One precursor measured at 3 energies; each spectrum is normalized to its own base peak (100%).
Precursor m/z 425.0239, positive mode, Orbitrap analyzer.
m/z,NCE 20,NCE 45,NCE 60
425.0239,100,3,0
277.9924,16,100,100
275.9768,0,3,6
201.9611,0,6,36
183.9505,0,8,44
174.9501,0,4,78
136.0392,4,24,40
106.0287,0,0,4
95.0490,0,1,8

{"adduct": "[M+H]+", "formula": "C19H13BrN4O3", "smiles": "Oc1cccc(-c2nc3cnc(Br)cn3c2Nc2ccc3c(c2)OCO3)c1", "name": "3-{3-[(2H-1,3-BENZODIOXOL-5-YL)AMINO]-6-BROMOIMIDAZO[1,2-A]PYRAZIN-2-YL}PHENOL"}
